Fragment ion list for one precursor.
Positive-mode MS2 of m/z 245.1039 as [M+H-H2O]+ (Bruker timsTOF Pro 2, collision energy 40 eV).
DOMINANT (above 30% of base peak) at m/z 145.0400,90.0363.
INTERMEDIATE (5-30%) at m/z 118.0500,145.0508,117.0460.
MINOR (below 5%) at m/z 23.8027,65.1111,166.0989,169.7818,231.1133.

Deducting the [M+H-H2O]+ adduct from the precursor gives 245.1039 + 17.0033 = 262.1072 Da.
10 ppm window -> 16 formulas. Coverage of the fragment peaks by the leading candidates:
C12H14N4O3 +2.3 ppm, 93%
C8H18F3N2O2P +5.3 ppm, 64%
C6H16F2N4O5 -6.4 ppm, 76%
C7H14F4N4O2 +7.2 ppm, 62%
Most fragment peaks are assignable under C12H14N4O3, so it is kept (+2.3 ppm, RDBE 8).
Fragment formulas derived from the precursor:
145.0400 C8H5N2O+, loss of C4H8N2O
117.0460 C7H5N2+, loss of C5H8N2O2
Verdict: N-(2-hydroxyethyl)-2-[(1H-indazol-5-yl)formamido]acetamide, formula C12H14N4O3, SMILES O=C(CNC(=O)c1ccc2[nH]ncc2c1)NCCO.
